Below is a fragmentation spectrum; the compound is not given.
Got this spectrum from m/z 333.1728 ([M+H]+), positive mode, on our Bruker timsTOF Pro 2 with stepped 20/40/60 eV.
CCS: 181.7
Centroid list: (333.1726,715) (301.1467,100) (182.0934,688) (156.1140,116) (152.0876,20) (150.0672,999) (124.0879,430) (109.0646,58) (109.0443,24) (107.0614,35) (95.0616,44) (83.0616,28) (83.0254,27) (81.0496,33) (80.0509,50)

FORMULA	C17H21FN4O2
SMILES	c1cc(C2CC2NC(=O)Nc2cc(CCOC)nn2C)ccc1F
NAME	3-[(1R,2S)-2-(4-fluorophenyl)cyclopropyl]-1-[3-(2-methoxyethyl)-1-methyl-1H-pyrazol-5-yl]urea
